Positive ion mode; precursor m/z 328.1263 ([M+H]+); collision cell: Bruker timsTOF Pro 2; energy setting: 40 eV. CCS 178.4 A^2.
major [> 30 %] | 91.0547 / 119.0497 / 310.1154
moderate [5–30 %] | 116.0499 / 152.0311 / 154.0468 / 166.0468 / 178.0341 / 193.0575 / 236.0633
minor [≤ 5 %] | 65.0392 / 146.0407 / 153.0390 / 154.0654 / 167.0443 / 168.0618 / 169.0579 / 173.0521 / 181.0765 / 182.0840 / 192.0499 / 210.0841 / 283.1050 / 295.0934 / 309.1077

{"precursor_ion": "C18H16F2N3O+", "neutral_losses": "H2O (water) to 310.1154", "formula": "C18H15F2N3O", "smiles": "Cc1ccccc1C(=O)Nc1cc(C)n(-c2ccc(F)cc2F)n1"}
